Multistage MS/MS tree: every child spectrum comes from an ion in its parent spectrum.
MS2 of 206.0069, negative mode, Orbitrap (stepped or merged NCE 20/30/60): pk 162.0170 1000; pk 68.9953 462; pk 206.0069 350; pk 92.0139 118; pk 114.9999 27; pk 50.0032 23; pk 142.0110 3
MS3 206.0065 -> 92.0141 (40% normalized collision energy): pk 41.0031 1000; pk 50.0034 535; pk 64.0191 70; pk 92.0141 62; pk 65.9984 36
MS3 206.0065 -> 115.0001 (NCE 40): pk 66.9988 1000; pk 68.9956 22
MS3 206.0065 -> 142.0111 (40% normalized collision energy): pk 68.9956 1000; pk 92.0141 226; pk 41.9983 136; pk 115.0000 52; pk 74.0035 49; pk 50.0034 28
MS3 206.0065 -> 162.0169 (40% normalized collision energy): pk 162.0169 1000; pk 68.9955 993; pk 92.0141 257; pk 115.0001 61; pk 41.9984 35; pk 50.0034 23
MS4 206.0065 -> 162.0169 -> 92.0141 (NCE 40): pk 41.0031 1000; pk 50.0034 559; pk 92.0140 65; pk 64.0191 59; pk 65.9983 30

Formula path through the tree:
C7H3F3NO3- -(C2HF3O2)-> C5H2NO-
C7H3F3NO3- -(CHFO2)-> C6H2F2NO-
C7H3F3NO3- -(CO2)-> C6H3F3NO- -(CHF3)-> C5H2NO-
- What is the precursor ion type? [M-H]-
- Formula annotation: C7H4F3NO3
- Compound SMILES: O=C(O)c1ccc(C(F)(F)F)[nH]c1=O
